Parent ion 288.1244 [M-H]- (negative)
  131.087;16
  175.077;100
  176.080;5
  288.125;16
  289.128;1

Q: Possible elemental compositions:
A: C7H21FN5O4P (+0.5 ppm), C16H19NO4 (+0.9 ppm), C9H16FN7O3 (+6.3 ppm); 21 CHNOPSFCl formulas within 10 ppm
Q: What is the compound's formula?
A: C16H19NO4
Q: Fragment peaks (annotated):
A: 175.077 C11H11O2-, 131.087 C10H11-
Q: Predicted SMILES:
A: O=C(O)C1COCCN1C(=O)c1ccc2c(c1)CCCC2
Q: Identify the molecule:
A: 4-(5,6,7,8-tetrahydronaphthalene-2-carbonyl)morpholine-3-carboxylic acid
Q: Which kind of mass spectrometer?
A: Bruker timsTOF Pro 2
Q: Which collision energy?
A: 20/40/60 eV combined
Q: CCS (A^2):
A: 174.8
